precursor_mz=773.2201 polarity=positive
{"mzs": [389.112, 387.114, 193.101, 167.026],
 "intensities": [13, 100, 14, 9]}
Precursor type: [2M+H]+. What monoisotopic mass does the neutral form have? 386.1067. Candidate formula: C17H23ClN2O4S. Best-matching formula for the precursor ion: C34H47Cl2N4O8S2+. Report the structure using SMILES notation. CS(=O)(=O)NCC1CCN(C(=O)C2CCOc3ccc(Cl)cc32)CC1. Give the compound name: N-{[1-(6-chloro-3,4-dihydro-2H-1-benzopyran-4-carbonyl)piperidin-4-yl]methyl}methanesulfonamide. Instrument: Bruker timsTOF Pro 2. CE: 20/40/60 eV combined. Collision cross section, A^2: 254.3.
